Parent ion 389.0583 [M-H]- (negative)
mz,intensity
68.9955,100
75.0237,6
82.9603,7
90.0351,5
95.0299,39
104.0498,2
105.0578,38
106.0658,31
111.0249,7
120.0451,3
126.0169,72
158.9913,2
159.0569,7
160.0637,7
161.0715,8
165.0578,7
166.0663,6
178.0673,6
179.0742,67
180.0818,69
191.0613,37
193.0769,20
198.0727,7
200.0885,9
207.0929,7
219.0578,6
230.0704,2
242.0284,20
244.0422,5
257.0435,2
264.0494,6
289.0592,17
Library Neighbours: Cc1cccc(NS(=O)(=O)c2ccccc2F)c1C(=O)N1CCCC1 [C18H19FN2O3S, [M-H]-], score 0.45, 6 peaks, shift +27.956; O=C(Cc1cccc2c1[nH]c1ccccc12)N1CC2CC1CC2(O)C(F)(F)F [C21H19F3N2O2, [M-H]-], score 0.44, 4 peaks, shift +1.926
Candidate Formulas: C16H14F4N2O3S (-1.4 ppm), C18H24Cl2OS2 (+2.6 ppm), C13H15F5N2O4S (-4.3 ppm), C13H22Cl2FN2O4P (-5.8 ppm), C29H10O2 (-6.4 ppm); 217 CHNOPSFCl formulas within 10 ppm
Formula: C16H14F4N2O3S
Smiles: CN(Cc1cccc(NS(=O)(=O)c2ccccc2F)c1)C(=O)C(F)(F)F
Name: 2,2,2-trifluoro-N-{[3-(2-fluorobenzenesulfonamido)phenyl]methyl}-N-methylacetamide
Instrument: Bruker timsTOF Pro 2
Collision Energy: 60 eV
Ccs: 180.9
